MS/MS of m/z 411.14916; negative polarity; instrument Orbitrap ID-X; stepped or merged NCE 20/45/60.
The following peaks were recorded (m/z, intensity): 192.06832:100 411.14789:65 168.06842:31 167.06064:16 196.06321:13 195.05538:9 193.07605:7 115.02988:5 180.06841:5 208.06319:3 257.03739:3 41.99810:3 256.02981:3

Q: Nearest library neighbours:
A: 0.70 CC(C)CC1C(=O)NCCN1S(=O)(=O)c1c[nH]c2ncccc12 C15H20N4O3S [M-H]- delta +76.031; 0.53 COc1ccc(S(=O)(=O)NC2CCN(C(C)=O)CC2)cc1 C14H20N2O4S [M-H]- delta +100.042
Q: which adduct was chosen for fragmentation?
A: [M-H]-
Q: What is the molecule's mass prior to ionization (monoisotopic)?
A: 412.1569
Q: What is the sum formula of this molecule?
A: C21H24N4O3S
Q: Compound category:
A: Organoheterocyclic compounds > Benzimidazoles > Phenylbenzimidazoles
Q: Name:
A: N-CYCLOPENTYL-2-(N-METHYL2-PHENYL-1H-1,3-BENZODIAZOLE-5-SULFONAMIDO)ACETAMIDE
Q: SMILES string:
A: CN(CC(=O)NC1CCCC1)S(=O)(=O)c1ccc2nc(-c3ccccc3)[nH]c2c1
